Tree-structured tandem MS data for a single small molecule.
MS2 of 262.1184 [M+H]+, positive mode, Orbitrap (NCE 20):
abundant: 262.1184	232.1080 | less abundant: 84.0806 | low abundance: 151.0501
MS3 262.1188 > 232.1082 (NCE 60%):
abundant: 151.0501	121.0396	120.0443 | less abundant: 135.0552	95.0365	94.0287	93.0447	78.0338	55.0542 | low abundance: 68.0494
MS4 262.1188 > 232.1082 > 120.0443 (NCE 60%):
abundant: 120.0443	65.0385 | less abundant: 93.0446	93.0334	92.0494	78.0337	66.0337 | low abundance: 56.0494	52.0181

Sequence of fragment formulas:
C13H16N3O3+ -(CH2O)-> C12H14N3O2+ -(C5H8N2O)-> C7H6NO+
1. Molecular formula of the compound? C13H15N3O3
2. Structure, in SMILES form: c1(C2(CC)COC2)nc(-c2ccncc2OC)no1
